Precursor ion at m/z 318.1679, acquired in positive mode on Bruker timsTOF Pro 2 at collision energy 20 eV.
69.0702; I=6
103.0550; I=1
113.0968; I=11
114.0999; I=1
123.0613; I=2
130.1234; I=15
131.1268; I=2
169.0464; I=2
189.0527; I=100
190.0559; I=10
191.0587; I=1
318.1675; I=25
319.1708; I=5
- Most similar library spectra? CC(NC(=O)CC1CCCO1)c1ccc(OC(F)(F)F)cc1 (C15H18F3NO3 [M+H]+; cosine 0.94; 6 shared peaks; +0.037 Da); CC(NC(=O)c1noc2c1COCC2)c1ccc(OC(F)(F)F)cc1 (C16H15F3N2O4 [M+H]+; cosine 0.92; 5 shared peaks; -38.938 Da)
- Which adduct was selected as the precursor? [M+H]+
- What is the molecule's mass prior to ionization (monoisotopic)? 317.1603
- Formula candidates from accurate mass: C16H22F3NO2 (+1.1 ppm), C13H23F4NO3 (-2.5 ppm), C8H21F2N7O4 (-5.3 ppm), C9H19F4N7O (+6.0 ppm), C11H23N7O2S (-8.7 ppm); 29 CHNOPSFCl formulas within 10 ppm
- Which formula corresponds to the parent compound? C16H22F3NO2
- For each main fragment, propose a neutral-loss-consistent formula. 189.0527 C9H8F3O+, 130.1234 C7H16NO+, 113.0968 C7H13O+, 69.0702 C5H9+
- Structure, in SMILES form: O(c1ccccc1C(C)NC1CC(C)OC(C)C1)C(F)(F)F
